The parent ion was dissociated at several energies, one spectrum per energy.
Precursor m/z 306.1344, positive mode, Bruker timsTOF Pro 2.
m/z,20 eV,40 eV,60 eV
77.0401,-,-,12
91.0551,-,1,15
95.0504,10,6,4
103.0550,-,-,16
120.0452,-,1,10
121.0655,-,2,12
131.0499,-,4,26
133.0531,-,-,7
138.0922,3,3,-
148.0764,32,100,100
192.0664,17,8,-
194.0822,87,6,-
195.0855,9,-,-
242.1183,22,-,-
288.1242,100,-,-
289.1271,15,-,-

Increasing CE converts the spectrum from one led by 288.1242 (C16H18NO4+) to one led by 148.0764 (C9H10NO+).
{"adduct": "[M+H]+", "fragments": "288.1242 C16H18NO4+; 242.1183 C15H16NO2+; 194.0822 C10H12NO3+; 192.0664 C10H10NO3+; 148.0764 C9H10NO+; 131.0499 C9H7O+; 121.0655 C8H9O+; 103.0550 C8H7+", "formula": "C16H19NO5", "smiles": "O=C(O)C1c2ccccc2OCCN1C(=O)CC1(O)CCC1"}
